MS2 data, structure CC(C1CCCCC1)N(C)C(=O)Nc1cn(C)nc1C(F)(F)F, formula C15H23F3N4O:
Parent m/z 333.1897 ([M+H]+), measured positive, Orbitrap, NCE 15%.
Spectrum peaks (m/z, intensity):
m/z (Th),RA,Ion
111.117,0.02,C8H15+
183.068,0.05,C7H8FN4O+
203.074,0.39,C7H9F2N4O+
223.080,0.02,C7H10F3N4O+
313.184,0.87,C15H23F2N4O+
333.190,1.00,C15H24F3N4O+
